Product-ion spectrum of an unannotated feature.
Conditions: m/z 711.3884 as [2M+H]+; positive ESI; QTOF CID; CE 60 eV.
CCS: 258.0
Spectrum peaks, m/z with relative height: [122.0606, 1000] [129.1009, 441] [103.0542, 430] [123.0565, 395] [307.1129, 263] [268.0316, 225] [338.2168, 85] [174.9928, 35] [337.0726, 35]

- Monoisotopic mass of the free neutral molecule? 355.1896
- Parent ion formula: C40H51N6O6+
- Determine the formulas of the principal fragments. 123.0565 C6H7N2O+, 122.0606 C7H8NO+
- Can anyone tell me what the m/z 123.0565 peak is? C6H7N2O+
- Composition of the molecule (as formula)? C20H25N3O3
- Sum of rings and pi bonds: 10
- Can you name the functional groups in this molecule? amide, piperazine, pyrrolidine, furan
- Molecular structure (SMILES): Cc1oc(C)c(C(=O)N2CC3CC2CN3C(=O)c2cc(C)n(C)c2)c1C
